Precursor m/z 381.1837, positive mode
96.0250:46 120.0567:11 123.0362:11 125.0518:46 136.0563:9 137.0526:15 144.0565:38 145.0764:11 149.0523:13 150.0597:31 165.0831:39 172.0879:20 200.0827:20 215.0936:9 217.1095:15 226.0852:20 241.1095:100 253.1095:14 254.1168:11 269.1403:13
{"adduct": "[M+H]+", "candidate_formulas": "C20H21FN6O (+0.9 ppm), C22H25ClN4 (-0.9 ppm), C19H31ClF2OS (+3.2 ppm), C15H21F5N6 (+4.3 ppm), C19H28F4OS (-8.6 ppm); 82 CHNOPSFCl formulas within 10 ppm", "formula": "C20H21FN6O", "precursor_ion": "C20H22FN6O+", "smiles": "CCc1cc(=O)[nH]c(-c2ccc(NC3CCN(c4ncccc4F)C3)nc2)n1", "instrument": "Bruker timsTOF Pro 2", "collision_energy": "60 eV", "ccs": "192.7"}
